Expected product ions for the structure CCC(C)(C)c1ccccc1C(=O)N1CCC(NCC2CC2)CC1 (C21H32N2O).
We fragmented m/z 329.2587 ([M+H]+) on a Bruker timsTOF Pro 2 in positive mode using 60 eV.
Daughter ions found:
91.055 7 C7H7+
105.070 3 C8H9+
115.055 11 C9H7+
117.071 4 C9H9+
127.055 2 C10H7+
128.063 7 C10H8+
129.070 15 C10H9+
131.086 2 C10H11+
133.065 4
141.071 35 C11H9+
142.078 100 C11H10+
157.102 9 C12H13+
